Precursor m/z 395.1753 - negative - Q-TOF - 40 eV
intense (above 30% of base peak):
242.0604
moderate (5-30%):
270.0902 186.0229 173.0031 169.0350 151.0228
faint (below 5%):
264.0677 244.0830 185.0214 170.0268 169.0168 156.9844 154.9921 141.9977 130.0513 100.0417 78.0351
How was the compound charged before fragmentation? [M-H]-. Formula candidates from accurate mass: C18H28N4O4S (-1.4 ppm), C18H34ClO5P (-1.7 ppm), C10H27ClF2N8O4 (+3.5 ppm), C15H29FN4O5S (-4.3 ppm), C16H25ClN8O2 (+9.3 ppm); 95 CHNOPSFCl formulas within 10 ppm. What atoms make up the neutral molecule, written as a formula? C18H28N4O4S. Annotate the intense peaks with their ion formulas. 270.0902 C11H16N3O3S-, 242.0604 C9H12N3O3S-, 186.0229 C7H8NO3S-, 173.0031 C5H5N2O3S-, 154.9921 C5H3N2O2S-, 141.9977 C5H4NO2S-, 78.0351 C5H4N-. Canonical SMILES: CCOc1ccncc1S(=O)(=O)N1CCN(C(=O)NC2CCCCC2)CC1.
